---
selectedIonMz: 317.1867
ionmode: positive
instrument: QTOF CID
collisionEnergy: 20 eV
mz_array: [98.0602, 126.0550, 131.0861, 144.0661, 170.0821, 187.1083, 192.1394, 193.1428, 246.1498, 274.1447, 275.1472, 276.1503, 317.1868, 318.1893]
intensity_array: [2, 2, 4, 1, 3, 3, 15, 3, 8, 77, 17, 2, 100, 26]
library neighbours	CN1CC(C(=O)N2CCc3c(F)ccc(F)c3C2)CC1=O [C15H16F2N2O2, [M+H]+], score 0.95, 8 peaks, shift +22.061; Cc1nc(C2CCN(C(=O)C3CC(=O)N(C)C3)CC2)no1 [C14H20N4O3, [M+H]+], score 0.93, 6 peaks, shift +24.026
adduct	[M+H]+
formula	C18H24N2O3
fragments	274.1447 C16H20NO3+; 246.1498 C15H20NO2+; 192.1394 C12H18NO+; 131.0861 C10H11+
smiles	CN1CC(C(=O)N2CCOC(CCc3ccccc3)C2)CC1=O
